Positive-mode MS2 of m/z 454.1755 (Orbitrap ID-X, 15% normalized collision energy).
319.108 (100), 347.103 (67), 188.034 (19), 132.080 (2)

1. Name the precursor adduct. [M+H]+
2. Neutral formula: C27H23N3O4
3. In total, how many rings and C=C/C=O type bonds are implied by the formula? 18
4. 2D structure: Cc1ccccc1NC(=O)C1CCc2ccccc2N1C(=O)c1ccc2c(c1)C(=O)N(C)C2=O
